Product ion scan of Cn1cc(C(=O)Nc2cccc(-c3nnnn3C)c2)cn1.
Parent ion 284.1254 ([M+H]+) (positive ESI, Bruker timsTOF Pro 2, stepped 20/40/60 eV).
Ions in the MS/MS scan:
LARGE (30-100%): 109.040 [C5H5N2O+],241.109 | MEDIUM (5-30%): 82.029,83.061 [C4H7N2+],90.034 [C6H4N+],118.053,133.076,134.060,159.056,227.094,256.120,284.126 [C13H14N7O+]
Collision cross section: 169.4
